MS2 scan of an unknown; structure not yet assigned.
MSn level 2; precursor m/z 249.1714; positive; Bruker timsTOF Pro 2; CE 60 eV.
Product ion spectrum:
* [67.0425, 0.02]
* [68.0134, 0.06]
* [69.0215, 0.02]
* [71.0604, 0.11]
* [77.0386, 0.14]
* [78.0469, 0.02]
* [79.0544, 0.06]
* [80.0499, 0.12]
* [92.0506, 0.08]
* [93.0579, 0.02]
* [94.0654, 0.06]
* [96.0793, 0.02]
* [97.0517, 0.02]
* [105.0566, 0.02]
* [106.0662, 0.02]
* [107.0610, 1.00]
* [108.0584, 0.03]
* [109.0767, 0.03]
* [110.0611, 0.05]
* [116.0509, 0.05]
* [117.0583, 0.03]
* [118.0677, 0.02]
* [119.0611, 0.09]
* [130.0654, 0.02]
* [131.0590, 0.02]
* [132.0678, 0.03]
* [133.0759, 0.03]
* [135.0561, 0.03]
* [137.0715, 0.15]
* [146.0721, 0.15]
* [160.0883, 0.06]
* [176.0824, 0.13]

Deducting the [M+H]+ adduct from the precursor gives 249.1714 - 1.0073 = 248.1641 Da.
There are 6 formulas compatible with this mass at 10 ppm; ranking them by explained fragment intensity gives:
C13H20N4O +1.7 ppm, 98%
C10H21FN4O2 -2.9 ppm, 15%
C11H25N2O2P -5.0 ppm, 12%
C12H25ClN2O -5.7 ppm, 8%
Formula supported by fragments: C13H20N4O, +1.7 ppm, RDBE 6.
Main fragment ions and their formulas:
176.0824 C9H10N3O+, loss of C4H11N
146.0721 C8H8N3+, loss of C5H13NO
137.0715 C7H9N2O+, loss of C6H12N2
107.0610 C6H7N2+, loss of C7H14N2O
77.0386 C6H5+, loss of C7H16N4O
Identification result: rac-(1R,5S)-3-({1H,4H,6H,7H-pyrano[4,3-c]pyrazol-3-yl}methyl)-3-azabicyclo[3.2.0]heptan-1-amine (C13H20N4O) with SMILES NC12CCC1CN(Cc1n[nH]c3c1COCC3)C2.
